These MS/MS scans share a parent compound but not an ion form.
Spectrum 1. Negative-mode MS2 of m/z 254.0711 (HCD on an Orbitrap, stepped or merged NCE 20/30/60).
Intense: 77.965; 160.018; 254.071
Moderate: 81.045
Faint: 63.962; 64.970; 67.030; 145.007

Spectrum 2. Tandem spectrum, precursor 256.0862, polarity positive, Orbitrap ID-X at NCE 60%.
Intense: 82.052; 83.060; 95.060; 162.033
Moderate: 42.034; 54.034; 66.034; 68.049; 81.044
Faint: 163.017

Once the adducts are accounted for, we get 255.0784 from 254.0711 as [M-H]-, 255.0789 from 256.0862 as [M+H]+.
1. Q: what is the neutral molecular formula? C9H13N5O2S
2. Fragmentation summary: from the [M-H]- precursor, 160.018 C4H6N3O2S-, 81.045 C4H5N2-, 77.965 NO2S-
3. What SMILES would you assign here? Cc1[nH]ncc1CNS(=O)(=O)c1cn(C)cn1
